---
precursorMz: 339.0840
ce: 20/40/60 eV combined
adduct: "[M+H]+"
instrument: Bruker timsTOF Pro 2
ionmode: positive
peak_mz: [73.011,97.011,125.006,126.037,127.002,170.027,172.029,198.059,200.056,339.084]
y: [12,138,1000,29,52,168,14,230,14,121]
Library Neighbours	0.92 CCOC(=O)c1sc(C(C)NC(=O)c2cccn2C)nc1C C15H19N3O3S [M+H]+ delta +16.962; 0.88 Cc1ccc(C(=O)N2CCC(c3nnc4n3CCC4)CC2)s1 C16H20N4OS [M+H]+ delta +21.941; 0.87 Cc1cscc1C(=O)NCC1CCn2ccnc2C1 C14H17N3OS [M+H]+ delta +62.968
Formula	C15H18N2O3S2
Precursor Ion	C15H19N2O3S2+
Fragments	198.059 C9H12NO2S+; 170.027 C7H8NO2S+; 125.006 C6H5OS+
Name	ethyl 4-methyl-2-{1-[(4-methylthiophen-3-yl)formamido]ethyl}-1,3-thiazole-5-carboxylate
Smiles	CCOC(=O)c1sc(C(C)NC(=O)c2cscc2C)nc1C
